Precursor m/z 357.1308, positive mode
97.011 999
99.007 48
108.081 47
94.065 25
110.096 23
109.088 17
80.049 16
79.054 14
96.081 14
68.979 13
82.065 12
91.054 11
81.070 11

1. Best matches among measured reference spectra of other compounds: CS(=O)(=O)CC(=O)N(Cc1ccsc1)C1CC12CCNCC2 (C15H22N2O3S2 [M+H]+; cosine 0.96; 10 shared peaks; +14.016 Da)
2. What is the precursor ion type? [M+H]+
3. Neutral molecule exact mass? 356.1228
4. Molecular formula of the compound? C16H24N2O3S2
5. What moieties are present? amide, sulfone, secondary amine, piperidine, thiophene
6. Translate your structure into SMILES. CCS(=O)(=O)CC(=O)N(Cc1ccsc1)C1CC12CCNCC2
7. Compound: N-{6-azaspiro[2.5]octan-1-yl}-2-(ethanesulfonyl)-N-[(thiophen-3-yl)methyl]acetamide
8. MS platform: Bruker timsTOF Pro 2
9. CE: 60 eV
10. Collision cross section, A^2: 178.7
